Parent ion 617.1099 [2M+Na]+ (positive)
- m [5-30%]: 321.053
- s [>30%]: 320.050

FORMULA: C12H15N3O2S2
FRAGMENTS: 320.050 C12H15N3NaO2S2+
INSTRUMENT: Bruker timsTOF Pro 2
COLLISION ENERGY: 20 eV
CCS: 250.1
